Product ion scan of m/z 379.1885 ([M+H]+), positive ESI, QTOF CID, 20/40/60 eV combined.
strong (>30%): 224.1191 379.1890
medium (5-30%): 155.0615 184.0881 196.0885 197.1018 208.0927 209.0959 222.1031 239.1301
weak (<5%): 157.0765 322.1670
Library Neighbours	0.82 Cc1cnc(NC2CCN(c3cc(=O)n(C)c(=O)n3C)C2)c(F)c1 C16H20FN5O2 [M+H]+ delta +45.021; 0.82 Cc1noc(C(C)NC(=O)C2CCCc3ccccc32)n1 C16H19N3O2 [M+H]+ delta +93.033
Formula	C20H22N6O2
Fragments	224.1191 C14H14N3+, 184.0881 C11H10N3+, 155.0615 C10H7N2+
Smiles	N(c1ccc(-c2ccncc2)cn1)C1CCN(c2cc(=O)n(C)c(=O)n2C)C1
